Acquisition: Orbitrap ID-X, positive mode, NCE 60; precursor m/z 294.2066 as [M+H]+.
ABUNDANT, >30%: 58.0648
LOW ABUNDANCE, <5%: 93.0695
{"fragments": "58.0648 C3H8N+", "diagnostic_ions": "58.0648 = dimethyliminium", "formula": "C17H27NO3", "rdbe": "5", "groups": "lactone; tertiary amine; epoxide", "smiles": "CC1=CCCC2(C)OC2C2OC(=O)C(CN(C)C)C2CC1", "name": "DMAPT"}
